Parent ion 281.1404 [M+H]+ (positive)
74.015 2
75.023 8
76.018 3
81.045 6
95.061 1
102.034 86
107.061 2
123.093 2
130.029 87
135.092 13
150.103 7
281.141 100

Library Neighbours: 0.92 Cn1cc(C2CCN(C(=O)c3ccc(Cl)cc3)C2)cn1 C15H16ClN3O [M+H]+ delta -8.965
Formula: C16H16N4O
Rdbe: 11
Smiles: N#Cc1cccc(C(=O)N2CCCC(c3ccn[nH]3)C2)c1
Instrument: Bruker timsTOF Pro 2
Collision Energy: stepped 20/40/60 eV
Ccs: 169.2
